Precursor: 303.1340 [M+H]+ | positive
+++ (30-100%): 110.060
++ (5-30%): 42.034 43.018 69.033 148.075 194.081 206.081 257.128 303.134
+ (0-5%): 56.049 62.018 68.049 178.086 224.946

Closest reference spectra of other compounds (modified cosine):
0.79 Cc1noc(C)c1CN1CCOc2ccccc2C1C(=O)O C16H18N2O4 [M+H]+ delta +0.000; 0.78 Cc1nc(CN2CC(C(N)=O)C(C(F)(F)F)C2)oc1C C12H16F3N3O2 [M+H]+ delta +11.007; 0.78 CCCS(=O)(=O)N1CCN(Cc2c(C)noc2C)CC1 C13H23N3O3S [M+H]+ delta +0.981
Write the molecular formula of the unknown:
C16H18N2O4
Molecular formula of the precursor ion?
C16H19N2O4+
Can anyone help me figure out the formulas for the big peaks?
257.128 C15H17N2O2+; 194.081 C10H12NO3+; 148.075 C9H10NO+; 110.060 C6H8NO+; 43.018 C2H3O+
Structure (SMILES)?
O=C(O)C1c2ccccc2OCCN1Cc1nc(C)c(C)o1
Instrument:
Orbitrap ID-X
Collision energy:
NCE 20/30/60 merged
